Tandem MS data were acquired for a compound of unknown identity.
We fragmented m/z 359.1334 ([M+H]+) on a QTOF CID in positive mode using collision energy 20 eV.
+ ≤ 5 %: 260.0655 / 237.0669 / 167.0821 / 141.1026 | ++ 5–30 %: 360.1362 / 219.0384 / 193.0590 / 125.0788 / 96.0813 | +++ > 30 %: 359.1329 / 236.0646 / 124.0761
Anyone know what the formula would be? C15H17F3N4O3
Canonical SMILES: O=C(Nc1cnc(C(F)(F)F)cc1OC)NC1CC(=O)N(C2CC2)C1
